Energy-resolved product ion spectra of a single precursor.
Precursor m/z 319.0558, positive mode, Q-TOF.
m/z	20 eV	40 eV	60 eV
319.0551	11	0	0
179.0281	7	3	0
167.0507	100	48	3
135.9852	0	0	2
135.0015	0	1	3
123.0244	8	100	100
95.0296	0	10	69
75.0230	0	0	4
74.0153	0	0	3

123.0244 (C7H4FO+) becomes the base peak at high energy, while 167.0507 (C9H8FO2+) holds that role at low energy.
1. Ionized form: [M+H]+
2. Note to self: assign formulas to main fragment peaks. 167.0507 C9H8FO2+; 123.0244 C7H4FO+; 95.0296 C6H4F+
3. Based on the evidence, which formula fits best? C15H11FN2O3S
4. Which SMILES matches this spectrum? O=C(OCCn1cnc2ccsc2c1=O)c1ccc(F)cc1
5. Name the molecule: 2-{4-oxo-3H,4H-thieno[3,2-d]pyrimidin-3-yl}ethyl 4-fluorobenzoate
